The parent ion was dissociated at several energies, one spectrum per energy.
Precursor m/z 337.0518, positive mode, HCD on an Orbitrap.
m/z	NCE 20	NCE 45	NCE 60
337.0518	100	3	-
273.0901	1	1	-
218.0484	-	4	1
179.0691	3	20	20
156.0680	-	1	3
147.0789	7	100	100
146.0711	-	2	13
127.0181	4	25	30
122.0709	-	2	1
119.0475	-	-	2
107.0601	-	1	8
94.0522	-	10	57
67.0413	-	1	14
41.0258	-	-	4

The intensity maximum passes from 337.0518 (C14H14ClN4O2S+) at low energy to 147.0789 (C8H9N3+) at high energy.
ADDUCT: [M+H]+
FRAGMENTS: 147.0789 C8H9N3+, 146.0711 C8H8N3+
FORMULA: C14H13ClN4O2S
SMILES: S(=O)(=O)(Nc1ccc(Cl)cc1)c1ccc2nnc(CC)n2c1
